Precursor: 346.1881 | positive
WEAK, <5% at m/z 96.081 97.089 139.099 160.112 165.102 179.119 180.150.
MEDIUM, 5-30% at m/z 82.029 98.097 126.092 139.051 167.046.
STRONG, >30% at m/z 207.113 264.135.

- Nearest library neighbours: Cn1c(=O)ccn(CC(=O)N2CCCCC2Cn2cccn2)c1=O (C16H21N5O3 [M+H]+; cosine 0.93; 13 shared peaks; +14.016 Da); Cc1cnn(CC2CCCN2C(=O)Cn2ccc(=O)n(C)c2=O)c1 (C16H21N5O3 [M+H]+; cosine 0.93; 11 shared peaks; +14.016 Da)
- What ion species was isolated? [M+H]+
- Empirical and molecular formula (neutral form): C17H23N5O3
- Major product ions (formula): 264.135 C13H18N3O3+, 139.051 C6H7N2O2+, 82.029 C4H4NO+
- Molecular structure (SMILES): C1CCCN(C(=O)Cn2ccc(=O)n(C)c2=O)C1Cn1cc(C)cn1
- MS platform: Bruker timsTOF Pro 2
- Collision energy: 40 eV
- CCS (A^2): 179.8
